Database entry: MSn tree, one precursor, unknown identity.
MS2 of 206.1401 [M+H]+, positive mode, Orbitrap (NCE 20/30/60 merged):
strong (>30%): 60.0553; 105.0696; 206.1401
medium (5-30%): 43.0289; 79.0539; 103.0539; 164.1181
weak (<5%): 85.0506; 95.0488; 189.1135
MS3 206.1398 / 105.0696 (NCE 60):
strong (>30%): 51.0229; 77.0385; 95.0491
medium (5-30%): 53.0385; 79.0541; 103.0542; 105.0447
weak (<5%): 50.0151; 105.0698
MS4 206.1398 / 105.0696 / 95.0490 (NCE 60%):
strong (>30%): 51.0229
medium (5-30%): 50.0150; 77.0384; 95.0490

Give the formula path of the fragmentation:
C10H16N5+, minus C2H7N5 gives C8H9+
Assigned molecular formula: C10H15N5. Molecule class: Organic nitrogen compounds > Organonitrogen compounds > Guanidines. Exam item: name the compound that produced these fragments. Phenformin. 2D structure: NC(N)=NC(N)=NCCc1ccccc1.
